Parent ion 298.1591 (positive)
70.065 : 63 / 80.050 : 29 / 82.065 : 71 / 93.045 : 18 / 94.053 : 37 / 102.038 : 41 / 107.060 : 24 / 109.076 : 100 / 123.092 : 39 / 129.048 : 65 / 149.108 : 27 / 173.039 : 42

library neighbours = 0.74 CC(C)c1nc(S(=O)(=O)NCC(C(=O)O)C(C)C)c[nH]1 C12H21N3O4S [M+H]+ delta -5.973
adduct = [M+H]+
candidate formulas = C12H17F2N7 (+1.6 ppm), C14H23N3O2S (+2.4 ppm), C13H28ClNO2S (-3.7 ppm), C11H21F2N3O4 (+6.1 ppm), C16H24ClNO2 (+7.6 ppm); 21 CHNOPSFCl formulas within 10 ppm
formula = C14H23N3O2S
fragments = 129.048 C5H9N2S+; 109.076 C6H9N2+; 82.065 C5H8N+
groups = sulfonamide, imidazole
smiles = CC(C)c1nc(S(=O)(=O)N(CC2CC2)CC2CC2)c[nH]1
instrument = Bruker timsTOF Pro 2
collision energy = 60 eV
ccs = 171.4
